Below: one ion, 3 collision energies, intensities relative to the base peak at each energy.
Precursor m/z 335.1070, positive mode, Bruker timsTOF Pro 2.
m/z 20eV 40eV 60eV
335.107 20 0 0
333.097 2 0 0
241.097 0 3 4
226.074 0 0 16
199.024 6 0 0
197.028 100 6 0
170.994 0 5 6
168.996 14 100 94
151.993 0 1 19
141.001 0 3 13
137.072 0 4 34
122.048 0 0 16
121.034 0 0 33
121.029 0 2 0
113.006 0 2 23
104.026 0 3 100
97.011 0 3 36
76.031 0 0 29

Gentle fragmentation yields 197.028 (C9H9O3S+) as the main ion, while stronger fragmentation makes 104.026 (C7H4O+) the main ion.
Adduct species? [M+H]+
Write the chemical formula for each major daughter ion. 226.074 C13H10N2O2+; 197.028 C9H9O3S+; 168.996 C7H5O3S+; 151.993 C7H4O2S+; 141.001 C6H5O2S+; 137.072 C7H9N2O+; 122.048 C6H6N2O+; 113.006 C5H5OS+
Assigned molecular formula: C16H18N2O4S
Output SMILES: CCS(=O)(=O)c1ccccc1C(=O)N(C)c1ccc(OC)nc1
